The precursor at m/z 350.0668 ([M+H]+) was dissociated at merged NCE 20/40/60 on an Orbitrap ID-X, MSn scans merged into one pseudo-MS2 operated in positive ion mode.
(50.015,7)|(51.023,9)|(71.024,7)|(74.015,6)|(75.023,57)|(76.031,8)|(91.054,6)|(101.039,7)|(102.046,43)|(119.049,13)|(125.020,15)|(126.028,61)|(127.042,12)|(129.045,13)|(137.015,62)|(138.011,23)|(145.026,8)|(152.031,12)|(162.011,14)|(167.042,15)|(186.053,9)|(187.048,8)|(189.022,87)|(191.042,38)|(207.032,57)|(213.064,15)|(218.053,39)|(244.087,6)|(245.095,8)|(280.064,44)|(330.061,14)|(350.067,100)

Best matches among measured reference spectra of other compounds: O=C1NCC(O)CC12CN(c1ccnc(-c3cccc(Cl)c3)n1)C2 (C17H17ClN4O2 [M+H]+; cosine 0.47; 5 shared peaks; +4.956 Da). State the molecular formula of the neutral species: C17H11ClF3N3. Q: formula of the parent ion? C17H12ClF3N3+. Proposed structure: FC(F)(F)c1ccc(Nc2nccc(-c3cccc(Cl)c3)n2)cc1.
